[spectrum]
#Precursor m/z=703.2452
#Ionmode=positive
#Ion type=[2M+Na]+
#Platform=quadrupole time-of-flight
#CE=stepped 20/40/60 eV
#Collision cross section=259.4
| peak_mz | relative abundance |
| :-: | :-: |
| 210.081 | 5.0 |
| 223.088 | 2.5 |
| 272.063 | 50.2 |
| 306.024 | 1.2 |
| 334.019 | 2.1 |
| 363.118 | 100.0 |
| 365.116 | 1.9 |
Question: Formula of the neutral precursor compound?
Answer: C16H24N2O2S2
Question: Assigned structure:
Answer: CCC1CN(C(=O)NCCS(=O)Cc2ccccc2)CCS1
Question: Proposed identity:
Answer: 2-ethyl-N-(2-phenylmethanesulfinylethyl)thiomorpholine-4-carboxamide
